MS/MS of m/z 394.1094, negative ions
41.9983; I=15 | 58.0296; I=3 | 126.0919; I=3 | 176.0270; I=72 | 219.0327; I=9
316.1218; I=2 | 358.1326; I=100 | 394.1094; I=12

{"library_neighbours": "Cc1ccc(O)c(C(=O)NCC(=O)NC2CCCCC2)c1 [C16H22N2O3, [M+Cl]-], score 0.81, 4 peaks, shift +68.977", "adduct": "[M+Cl]-", "candidate_formulas": "C14H27F2NO3S2 (-0.1 ppm), C19H22ClN3O2 (-0.2 ppm), C15H23FN3O4P (-2.8 ppm); 31 CHNOPSFCl formulas within 5 ppm", "formula": "C19H22ClN3O2", "smiles": "CC(=O)NC1CCC(NC(=O)c2cc(-c3ccc(Cl)cc3)c[nH]2)CC1", "name": "4-(4-chlorophenyl)-N-(4-acetamidocyclohexyl)-1H-pyrrole-2-carboxamide", "instrument": "Orbitrap ID-X, MSn scans merged into one pseudo-MS2", "collision_energy": "NCE 15/20/40/60 merged"}
